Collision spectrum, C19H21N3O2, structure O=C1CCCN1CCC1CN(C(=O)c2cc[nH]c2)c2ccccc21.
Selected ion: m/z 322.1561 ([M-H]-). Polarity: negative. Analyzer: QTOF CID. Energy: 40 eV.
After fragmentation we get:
84.0456 100 C4H6NO-
229.1349 60 C14H17N2O-
227.1198 26 C14H15N2O-
116.0511 3 C8H6N-
118.0667 3 C8H8N-
94.0293 2 C5H4NO-
CCS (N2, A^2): 175.1
